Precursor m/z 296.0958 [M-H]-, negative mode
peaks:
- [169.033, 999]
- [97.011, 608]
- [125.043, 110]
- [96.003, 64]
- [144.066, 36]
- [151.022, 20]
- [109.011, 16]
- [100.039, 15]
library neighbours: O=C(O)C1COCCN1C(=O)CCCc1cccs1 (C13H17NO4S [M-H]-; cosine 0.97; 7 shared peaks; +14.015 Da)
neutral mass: 297.1035
formula: C14H19NO4S
fragments: 144.066 C6H10NO3-, 125.043 C7H9S-, 97.011 C5H5S-, 96.003 C5H4S-
smiles: O=C(O)CC1CN(C(=O)CCCc2cccs2)CCO1
instrument: Bruker timsTOF Pro 2
collision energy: 40 eV
ccs: 170.1
